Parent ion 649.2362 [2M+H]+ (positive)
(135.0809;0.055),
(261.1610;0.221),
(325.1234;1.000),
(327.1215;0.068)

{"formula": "C15H20N2O4S", "precursor_ion": "C30H41N4O8S2+", "fragments": "135.0809 C9H11O+", "smiles": "COc1ccc(C)cc1CS(=O)(=O)Cc1nnc(C(C)C)o1", "name": "2-{[(2-methoxy-5-methylphenyl)methanesulfonyl]methyl}-5-(propan-2-yl)-1,3,4-oxadiazole", "instrument": "Bruker timsTOF Pro 2", "collision_energy": "20 eV", "ccs": "246.7"}
